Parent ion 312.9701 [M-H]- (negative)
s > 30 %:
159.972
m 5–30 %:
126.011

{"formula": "C13H9Cl3N2O", "precursor_ion": "C13H8Cl3N2O-", "groups": "urea, benzene ring, aryl chloride", "smiles": "O=C(Nc1ccc(Cl)cc1)Nc1ccc(Cl)c(Cl)c1", "name": "Triclocarban", "instrument": "Orbitrap ID-X", "collision_energy": "NCE 20%"}
